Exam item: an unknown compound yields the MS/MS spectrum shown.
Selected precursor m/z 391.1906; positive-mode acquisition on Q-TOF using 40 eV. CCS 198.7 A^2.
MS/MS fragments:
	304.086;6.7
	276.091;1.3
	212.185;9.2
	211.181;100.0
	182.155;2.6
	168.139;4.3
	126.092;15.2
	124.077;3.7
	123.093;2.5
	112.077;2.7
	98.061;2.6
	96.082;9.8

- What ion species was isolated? [M+H]+
- Determine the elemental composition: C20H27ClN4O2
- Best-matching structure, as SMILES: CC(C)C(C)NC(=O)C1CCN(Cc2nc3ccc(Cl)cc3c(=O)[nH]2)CC1
